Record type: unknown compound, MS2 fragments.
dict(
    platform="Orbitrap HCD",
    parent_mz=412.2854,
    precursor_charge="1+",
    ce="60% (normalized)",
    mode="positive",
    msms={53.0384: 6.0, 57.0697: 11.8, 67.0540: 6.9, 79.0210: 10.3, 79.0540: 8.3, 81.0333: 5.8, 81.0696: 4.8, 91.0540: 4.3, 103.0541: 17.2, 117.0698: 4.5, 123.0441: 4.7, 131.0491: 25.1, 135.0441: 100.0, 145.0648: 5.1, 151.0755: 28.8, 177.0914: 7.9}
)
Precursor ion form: [M+H]+. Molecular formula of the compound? C26H37NO3. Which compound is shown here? Brachystamide b. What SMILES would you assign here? CC(C)CNC(=O)C=CC=CCCCCCCCCC=Cc1ccc2c(c1)OCO2.
